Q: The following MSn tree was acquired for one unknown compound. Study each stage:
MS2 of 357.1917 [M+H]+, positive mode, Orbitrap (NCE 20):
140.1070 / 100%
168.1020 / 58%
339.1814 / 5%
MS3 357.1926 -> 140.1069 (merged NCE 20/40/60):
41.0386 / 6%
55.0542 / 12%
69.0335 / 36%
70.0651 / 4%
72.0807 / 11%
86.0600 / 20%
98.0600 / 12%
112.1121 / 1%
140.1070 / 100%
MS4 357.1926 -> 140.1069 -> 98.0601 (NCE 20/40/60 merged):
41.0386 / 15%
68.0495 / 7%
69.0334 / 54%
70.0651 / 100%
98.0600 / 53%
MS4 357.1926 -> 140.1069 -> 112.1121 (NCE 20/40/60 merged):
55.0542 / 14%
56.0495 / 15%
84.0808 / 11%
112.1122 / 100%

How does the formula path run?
C19H25N4O3+ -(C11H11N3O2)-> C8H14NO+ -(C3H6)-> C5H8NO+
C19H25N4O3+ -(C11H11N3O2)-> C8H14NO+ -(CO)-> C7H14N+
{"formula": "C19H24N4O3", "smiles": "COc1ccccc1-c1cc(NC(=O)C(C(C)C)N2CCCC2=O)n[nH]1"}
